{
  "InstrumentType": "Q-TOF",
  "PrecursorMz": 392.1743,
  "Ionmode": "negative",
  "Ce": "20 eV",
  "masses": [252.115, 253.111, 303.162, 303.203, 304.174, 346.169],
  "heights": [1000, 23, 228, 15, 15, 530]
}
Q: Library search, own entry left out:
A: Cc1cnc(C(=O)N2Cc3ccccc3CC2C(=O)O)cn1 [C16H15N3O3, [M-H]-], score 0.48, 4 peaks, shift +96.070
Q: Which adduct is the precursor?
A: [M+HCOO]-
Q: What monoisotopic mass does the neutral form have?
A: 347.1758
Q: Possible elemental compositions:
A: C17H22FN5O2 (+1.0 ppm), C20H21N5O (+4.3 ppm), C17H31ClNO2P (-5.8 ppm), C12H25N7O3S (+6.2 ppm), C12H28F2N3O4P (-7.1 ppm); 37 CHNOPSFCl formulas within 10 ppm
Q: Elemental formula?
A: C17H22FN5O2
Q: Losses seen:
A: CH2O2 (formic acid from the adduct) to 346.169
Q: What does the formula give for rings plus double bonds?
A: 9
Q: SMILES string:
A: COc1cc(N2CCN(C(=O)NCc3c[nH]nc3C)CC2)ccc1F
